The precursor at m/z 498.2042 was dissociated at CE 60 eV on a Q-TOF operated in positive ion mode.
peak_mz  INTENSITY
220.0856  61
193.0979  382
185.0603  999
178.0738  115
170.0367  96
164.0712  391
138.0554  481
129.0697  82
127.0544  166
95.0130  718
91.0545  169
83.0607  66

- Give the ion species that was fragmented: [M+H]+
- What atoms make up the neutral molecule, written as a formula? C29H27N3O5
- Which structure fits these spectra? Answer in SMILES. O=C(NCc1ccccc1)c1cc2ccccc2cc1OCC(=O)N1CCN(C(=O)c2ccco2)CC1
